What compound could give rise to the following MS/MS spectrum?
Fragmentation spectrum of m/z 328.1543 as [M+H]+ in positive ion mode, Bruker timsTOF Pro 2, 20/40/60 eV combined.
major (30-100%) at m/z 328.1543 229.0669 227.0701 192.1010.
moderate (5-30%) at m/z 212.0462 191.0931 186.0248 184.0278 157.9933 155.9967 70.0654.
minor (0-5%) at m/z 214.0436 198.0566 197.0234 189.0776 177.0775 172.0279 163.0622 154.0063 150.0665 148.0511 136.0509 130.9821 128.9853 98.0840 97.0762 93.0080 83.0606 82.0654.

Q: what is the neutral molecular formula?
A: C14H22ClN5O2
Q: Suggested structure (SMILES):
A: CC(C)CNC(=O)CN1CCN(c2cn[nH]c(=O)c2Cl)CC1
